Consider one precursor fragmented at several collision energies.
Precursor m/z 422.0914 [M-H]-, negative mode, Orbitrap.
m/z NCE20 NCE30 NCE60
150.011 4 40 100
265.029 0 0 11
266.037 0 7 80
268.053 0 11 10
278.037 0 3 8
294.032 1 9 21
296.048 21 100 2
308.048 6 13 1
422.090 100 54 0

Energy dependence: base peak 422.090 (C22H17ClN3O4-) at low CE -> 150.011 (C8H5ClN-) at high CE.
fragments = 308.048 C18H11ClNO2-; 296.048 C17H11ClNO2-; 268.053 C16H11ClNO-; 150.011 C8H5ClN-
formula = C22H18ClN3O4
smiles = CN1CC(=O)N2C(Cc3cc4c(cc3C2c2c[nH]c3ccc(Cl)cc23)OCO4)C1=O
